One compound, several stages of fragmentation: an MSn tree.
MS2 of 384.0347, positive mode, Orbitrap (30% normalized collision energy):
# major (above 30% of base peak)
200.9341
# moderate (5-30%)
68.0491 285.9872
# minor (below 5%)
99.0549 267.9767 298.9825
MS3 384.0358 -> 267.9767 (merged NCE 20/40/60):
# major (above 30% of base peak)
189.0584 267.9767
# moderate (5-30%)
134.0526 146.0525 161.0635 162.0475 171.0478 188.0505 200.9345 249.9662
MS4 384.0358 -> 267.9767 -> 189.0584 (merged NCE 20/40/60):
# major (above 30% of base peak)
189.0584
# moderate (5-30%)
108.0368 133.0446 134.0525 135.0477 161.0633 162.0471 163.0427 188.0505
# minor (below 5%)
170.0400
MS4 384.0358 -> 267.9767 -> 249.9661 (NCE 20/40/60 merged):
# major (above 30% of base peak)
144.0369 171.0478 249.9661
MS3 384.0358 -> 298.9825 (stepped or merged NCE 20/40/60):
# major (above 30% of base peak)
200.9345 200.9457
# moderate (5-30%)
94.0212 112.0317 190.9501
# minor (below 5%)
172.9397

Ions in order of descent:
C15H16BrFN3O3+ -(C4H8N2O2)-> C11H8BrFNO+ -(Br)-> C11H8FNO+
C15H16BrFN3O3+ -(C4H8N2O2)-> C11H8BrFNO+ -(H2O)-> C11H6BrFN+
{"adduct": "[M+H]+", "formula": "C15H15BrFN3O3", "smiles": "CCc1nnc(C2CC(O)CN2C(=O)c2cc(F)cc(Br)c2)o1"}
